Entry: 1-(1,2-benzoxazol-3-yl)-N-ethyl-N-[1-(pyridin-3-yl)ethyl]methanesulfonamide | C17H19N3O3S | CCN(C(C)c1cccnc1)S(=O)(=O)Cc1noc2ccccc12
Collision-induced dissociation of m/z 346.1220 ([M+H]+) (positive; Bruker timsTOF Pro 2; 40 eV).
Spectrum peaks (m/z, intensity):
# S [above 30% of base peak]
106.0660
# M [5-30%]
77.0395, 78.0347, 132.0451
# W [below 5%]
79.0551, 104.0501
Ion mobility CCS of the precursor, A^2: 171.5
